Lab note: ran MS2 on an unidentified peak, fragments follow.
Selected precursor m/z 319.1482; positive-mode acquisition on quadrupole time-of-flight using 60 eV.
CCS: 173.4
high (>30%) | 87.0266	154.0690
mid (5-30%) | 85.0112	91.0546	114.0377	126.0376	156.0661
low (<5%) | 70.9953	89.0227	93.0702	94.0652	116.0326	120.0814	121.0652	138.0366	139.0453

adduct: [M+H]+
fragments: 154.0690 C8H12NS+; 114.0377 C5H8NS+; 91.0546 C7H7+
formula: C17H22N2O2S
smiles: COc1ccccc1CC(=O)NC(C)(C)c1nc(C)c(C)s1
